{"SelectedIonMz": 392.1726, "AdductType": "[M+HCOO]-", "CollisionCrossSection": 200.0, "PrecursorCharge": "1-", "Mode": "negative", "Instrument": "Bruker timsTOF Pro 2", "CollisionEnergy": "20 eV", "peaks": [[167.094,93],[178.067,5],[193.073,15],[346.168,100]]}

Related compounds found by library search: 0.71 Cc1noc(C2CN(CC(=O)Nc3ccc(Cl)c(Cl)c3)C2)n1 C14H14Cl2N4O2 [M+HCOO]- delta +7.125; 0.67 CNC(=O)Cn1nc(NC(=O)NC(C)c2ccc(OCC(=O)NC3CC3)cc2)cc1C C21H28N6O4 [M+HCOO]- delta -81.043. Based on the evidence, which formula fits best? C17H22FN5O2. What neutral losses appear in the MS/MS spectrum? CH2O2 (formic acid from the adduct) to 346.168. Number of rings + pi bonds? 9. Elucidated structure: CNC(=O)Cn1nc(NC(=O)NC(C)c2ccc(C)c(F)c2)cc1C.
